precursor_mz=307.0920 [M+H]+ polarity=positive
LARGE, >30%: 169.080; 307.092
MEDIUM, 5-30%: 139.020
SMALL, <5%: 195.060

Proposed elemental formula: C15H15FN2O2S. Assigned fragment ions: 139.020 C7H4FO2+. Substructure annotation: amide; phenol; benzene ring; piperidine; thiazole; aryl fluoride. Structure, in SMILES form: O=C(c1c(O)cccc1F)N1CCC(c2nccs2)CC1. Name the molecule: 3-fluoro-2-[4-(1,3-thiazol-2-yl)piperidine-1-carbonyl]phenol. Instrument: Bruker timsTOF Pro 2. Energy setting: 20 eV. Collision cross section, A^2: 163.1.
